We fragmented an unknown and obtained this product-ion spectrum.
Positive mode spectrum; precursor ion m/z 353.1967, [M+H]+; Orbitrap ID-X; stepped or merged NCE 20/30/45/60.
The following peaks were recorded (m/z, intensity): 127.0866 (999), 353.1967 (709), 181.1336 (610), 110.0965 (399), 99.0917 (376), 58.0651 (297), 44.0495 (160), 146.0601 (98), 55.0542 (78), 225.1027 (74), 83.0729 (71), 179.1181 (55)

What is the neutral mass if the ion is [M+H]+? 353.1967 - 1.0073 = 352.1894 Da.
21 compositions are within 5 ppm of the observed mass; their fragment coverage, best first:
C20H24N4O2 -1.4 ppm, 100%
C13H21FN10O +3.0 ppm, 100%
C17H25FN4O3 -4.7 ppm, 98%
C11H26FN8O2P -1.7 ppm, 97%
C10H22F2N10O2 -0.3 ppm, 95%
Fragment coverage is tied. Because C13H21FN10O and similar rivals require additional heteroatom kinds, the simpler C20H24N4O2 is chosen (-1.4 ppm; RDBE 11).
Fragment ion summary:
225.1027 C14H13N2O+, loss of C6H12N2O
181.1336 C10H17N2O+, loss of C10H8N2O
146.0601 C9H8NO+, loss of C11H17N3O
127.0866 C6H11N2O+, loss of C14H14N2O
110.0965 C7H12N+, loss of C13H13N3O2
99.0917 C5H11N2+, loss of C15H14N2O2
58.0651 C3H8N+, loss of C17H17N3O2
55.0542 C4H7+, loss of C16H18N4O2
44.0495 C2H6N+, loss of C18H19N3O2
Verdict: c12ccccc1c(C(=O)NC1CCN(C3CCN(C)C3=O)CC1)ncc2 (formula C20H24N4O2).
